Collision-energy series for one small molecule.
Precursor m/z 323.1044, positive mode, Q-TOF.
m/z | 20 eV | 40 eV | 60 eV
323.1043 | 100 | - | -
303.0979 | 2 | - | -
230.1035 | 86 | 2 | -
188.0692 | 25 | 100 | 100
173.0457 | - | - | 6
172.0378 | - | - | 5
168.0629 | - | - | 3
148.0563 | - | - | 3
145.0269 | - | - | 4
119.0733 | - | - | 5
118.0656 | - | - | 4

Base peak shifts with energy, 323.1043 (C13H18F3N2O2S+) first, then 188.0692 (C9H9F3N+) at the top of the ramp.
Q: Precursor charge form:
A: [M+H]+
Q: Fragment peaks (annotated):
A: 188.0692 C9H9F3N+
Q: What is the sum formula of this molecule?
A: C13H17F3N2O2S
Q: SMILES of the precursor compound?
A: CCS(=O)(=O)N1CCN(c2cccc(C(F)(F)F)c2)CC1
